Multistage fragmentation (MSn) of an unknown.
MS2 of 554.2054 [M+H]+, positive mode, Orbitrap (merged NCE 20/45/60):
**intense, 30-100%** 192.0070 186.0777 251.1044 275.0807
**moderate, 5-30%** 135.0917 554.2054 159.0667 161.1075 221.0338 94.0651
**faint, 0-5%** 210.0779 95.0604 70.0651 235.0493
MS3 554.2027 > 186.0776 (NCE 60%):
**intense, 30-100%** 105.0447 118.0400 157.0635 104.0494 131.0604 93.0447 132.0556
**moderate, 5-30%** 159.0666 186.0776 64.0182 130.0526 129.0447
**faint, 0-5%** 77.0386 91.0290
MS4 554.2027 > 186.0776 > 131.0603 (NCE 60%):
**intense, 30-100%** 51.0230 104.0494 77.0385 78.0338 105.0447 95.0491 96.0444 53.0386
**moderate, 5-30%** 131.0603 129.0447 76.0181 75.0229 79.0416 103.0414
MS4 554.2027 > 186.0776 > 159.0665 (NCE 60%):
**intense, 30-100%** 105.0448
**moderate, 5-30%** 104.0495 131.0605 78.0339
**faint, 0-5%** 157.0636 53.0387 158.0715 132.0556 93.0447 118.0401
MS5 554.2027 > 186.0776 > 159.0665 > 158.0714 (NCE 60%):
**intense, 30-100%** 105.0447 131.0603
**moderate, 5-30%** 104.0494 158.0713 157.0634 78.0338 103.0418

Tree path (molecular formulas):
C26H24F4N9O+ -(C17H16F4N4O)-> C9H8N5+ -(CHN3)-> C8H7N2+
C26H24F4N9O+ -(C17H16F4N4O)-> C9H8N5+ -(CHN)-> C8H7N4+
Question: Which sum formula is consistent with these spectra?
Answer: C26H23F4N9O
Question: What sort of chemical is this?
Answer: Organoheterocyclic compounds > Pyridines and derivatives > Pyridinecarboxylic acids and derivatives
Question: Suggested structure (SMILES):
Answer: N#CCC1(n2cc(-c3ncnc4[nH]ccc34)cn2)CN(C2CCN(C(=O)c3ccnc(C(F)(F)F)c3F)CC2)C1
Question: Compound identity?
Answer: Itacitinib
